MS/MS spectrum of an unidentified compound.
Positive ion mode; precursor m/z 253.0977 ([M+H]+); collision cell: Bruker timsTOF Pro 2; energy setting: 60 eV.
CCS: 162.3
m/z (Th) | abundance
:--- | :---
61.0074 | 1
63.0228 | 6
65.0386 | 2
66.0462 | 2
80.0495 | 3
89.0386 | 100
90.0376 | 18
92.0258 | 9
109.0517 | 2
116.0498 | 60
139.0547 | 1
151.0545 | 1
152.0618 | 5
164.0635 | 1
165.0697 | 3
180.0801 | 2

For [M+H]+ the neutral molecule weighs 253.0977 - 1.0073 = 252.0904.
Even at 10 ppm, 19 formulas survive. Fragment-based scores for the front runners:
C6H14FN6O2P +1.7 ppm, 91%
C15H12N2O2 +2.2 ppm, 92%
C8H9FN8O +8.3 ppm, 92%
Tied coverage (C15H12N2O2 / C8H9FN8O). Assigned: C15H12N2O2 | +2.2 ppm | RDBE 11
MS2 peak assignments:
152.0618 C12H8+, loss of C3H5N2O2
116.0498 C8H6N+, loss of C7H7NO2
92.0258 C6H4O+, loss of C9H9N2O
89.0386 C7H5+, loss of C8H8N2O2
63.0228 C5H3+, loss of C10H10N2O2
Matched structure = 4-[(2-cyanophenyl)methoxy]benzamide, C15H12N2O2, N#Cc1ccccc1COc1ccc(C(N)=O)cc1
